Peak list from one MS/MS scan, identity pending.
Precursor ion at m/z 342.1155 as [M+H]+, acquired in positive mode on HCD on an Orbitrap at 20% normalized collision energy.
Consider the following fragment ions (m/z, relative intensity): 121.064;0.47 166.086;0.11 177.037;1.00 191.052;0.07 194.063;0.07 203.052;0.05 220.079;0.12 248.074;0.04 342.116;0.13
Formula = C19H19NO3S
Smiles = CC(Oc1ccccc1)C(=O)NCCc1ccc(-c2ccoc2)s1
